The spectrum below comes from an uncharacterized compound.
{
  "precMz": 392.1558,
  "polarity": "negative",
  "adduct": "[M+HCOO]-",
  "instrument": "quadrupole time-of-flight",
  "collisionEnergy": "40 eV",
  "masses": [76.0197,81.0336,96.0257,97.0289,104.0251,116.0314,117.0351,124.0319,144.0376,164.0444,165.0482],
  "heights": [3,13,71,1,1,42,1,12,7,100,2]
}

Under [M+HCOO]-, neutral M equals 392.1558 - 44.9982 = 347.1576 Da.
Accurate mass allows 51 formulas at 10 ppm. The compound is C14H20F3N5O2 (+2.0 ppm, 6 rings plus double bonds).
Identify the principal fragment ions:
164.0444 C5H5F3N3-, loss of C10H16N2O4
144.0376 C5H4F2N3-, loss of C10H17FN2O4
124.0319 C5H3FN3-, loss of C10H18F2N2O4
116.0314 C5H4F2N-, loss of C10H17FN4O4
81.0336 C5H5O-, loss of C10H16F3N5O3
The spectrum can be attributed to 1-[2-methyl-1-oxo-1-(pyrrolidin-1-yl)propan-2-yl]-3-[1-(2,2,2-trifluoroethyl)-1H-pyrazol-3-yl]urea, C14H20F3N5O2, CC(C)(NC(=O)Nc1ccn(CC(F)(F)F)n1)C(=O)N1CCCC1.
